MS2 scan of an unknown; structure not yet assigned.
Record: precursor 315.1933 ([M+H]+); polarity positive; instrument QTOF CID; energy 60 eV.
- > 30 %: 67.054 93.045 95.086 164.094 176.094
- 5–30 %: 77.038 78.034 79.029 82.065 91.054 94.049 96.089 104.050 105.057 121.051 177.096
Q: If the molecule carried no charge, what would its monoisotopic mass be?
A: 314.1855
Q: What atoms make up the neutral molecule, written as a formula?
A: C16H22N6O
Q: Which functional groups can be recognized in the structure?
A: amide, aniline nitrogen
Q: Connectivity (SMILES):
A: CN(C)c1ccc2nnc(CNC(=O)C3(C)CC=CCC3)n2n1
Q: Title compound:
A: N-{[6-(dimethylamino)-[1,2,4]triazolo[4,3-b]pyridazin-3-yl]methyl}-1-methylcyclohex-3-ene-1-carboxamide
